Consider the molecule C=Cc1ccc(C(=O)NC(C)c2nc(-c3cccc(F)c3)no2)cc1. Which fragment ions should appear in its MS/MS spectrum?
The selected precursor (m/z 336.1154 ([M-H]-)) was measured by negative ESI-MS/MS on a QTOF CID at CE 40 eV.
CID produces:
103.0553:999[C8H7-] 111.0190:41 145.0667:79 146.0592:85[C9H8NO-] 146.0624:144 172.0763:53[C11H10NO-] 197.0718:83
Ion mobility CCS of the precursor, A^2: 188.9
